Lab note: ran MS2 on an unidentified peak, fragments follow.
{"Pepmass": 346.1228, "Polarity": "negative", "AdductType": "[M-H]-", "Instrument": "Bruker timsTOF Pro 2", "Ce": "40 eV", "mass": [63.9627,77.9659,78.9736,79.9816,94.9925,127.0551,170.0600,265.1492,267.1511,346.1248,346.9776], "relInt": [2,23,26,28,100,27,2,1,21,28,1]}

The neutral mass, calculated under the [M-H]- assumption, is 346.1228 + 1.0073 = 347.1301 Da.
A 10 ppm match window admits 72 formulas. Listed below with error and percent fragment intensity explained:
C17H21N3O3S -0.8 ppm, 99%
C9H25N5O5S2 +1.1 ppm, 100%
C11H22N7O2PS +2.1 ppm, 99%
C10H18FN9O2S +3.6 ppm, 99%
Candidates C17H21N3O3S and C9H25N5O5S2 share identical fragment coverage; final call C17H21N3O3S (-0.8 ppm, RDBE 9).
Product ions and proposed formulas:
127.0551 C10H7-, loss of C7H13N3O3S
94.9925 H3N2O2S-, loss of C17H17NO
79.9816 H2NO2S-, loss of C17H18N2O
78.9736 HNO2S-, loss of C17H19N2O
77.9659 NO2S-, loss of C17H20N2O
Match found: C17H21N3O3S / NS(=O)(=O)NCC1CCCN(C(=O)c2cccc3ccccc23)C1
